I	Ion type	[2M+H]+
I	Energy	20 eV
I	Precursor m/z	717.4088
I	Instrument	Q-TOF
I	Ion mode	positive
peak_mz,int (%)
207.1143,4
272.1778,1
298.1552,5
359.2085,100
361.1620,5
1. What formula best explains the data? C19H26N4O3
2. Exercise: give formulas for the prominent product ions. 359.2085 C19H27N4O3+, 298.1552 C17H20N3O2+, 207.1143 C11H15N2O2+
3. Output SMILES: Cc1c(NCc2noc(C3CCCCC3)n2)cccc1C(=O)NCCO
4. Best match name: 3-{[(5-cyclohexyl-1,2,4-oxadiazol-3-yl)methyl]amino}-N-(2-hydroxyethyl)-2-methylbenzamide
